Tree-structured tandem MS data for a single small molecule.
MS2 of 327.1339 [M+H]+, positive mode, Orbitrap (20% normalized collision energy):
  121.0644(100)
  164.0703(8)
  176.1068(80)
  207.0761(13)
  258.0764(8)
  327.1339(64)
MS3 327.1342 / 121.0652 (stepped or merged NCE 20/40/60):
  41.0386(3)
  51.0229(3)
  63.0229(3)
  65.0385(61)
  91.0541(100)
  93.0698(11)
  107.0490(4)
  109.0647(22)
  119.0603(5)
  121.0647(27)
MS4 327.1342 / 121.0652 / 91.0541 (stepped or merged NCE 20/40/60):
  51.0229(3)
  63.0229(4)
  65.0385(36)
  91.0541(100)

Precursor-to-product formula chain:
C18H19N2O4+, minus C10H10N2O3 gives C8H9O+, minus CH2O gives C7H7+
Q: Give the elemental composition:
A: C18H18N2O4
Q: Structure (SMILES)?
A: COc1ccccc1CN(C(=O)c1cncc(C(=O)O)c1)C1CC1
